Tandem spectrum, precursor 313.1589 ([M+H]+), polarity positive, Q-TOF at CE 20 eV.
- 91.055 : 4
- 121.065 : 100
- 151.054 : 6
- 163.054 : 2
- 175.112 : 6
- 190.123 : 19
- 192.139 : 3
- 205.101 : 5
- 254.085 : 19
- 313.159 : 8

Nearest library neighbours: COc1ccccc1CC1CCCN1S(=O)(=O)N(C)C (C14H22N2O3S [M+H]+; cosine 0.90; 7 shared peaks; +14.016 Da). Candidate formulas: C15H21F5O (+1.2 ppm), C13H18F2N6O (+1.9 ppm), C15H24N2O3S (+2.8 ppm), C12H28N2O3S2 (-8.0 ppm); 34 CHNOPSFCl formulas within 10 ppm. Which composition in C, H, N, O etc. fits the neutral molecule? C15H24N2O3S. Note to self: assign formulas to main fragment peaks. 254.085 C12H16NO3S+, 190.123 C12H16NO+, 121.065 C8H9O+. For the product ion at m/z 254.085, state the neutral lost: C3H9N. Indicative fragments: 91.055 = benzyl/tropylium. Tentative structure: C(c1ccccc1OC)C1CCCN1S(=O)(=O)NC(C)C.
